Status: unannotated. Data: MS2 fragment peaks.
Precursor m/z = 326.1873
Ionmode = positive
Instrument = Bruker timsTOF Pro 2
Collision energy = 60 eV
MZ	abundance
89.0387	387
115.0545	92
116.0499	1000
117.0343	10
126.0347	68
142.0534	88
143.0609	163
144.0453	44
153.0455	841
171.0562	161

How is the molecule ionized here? [M+H]+. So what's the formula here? C19H23N3O2. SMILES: c1(C(=O)N2CCOCC(C3CCC3)C2)ccccc1-c1cn[nH]c1.
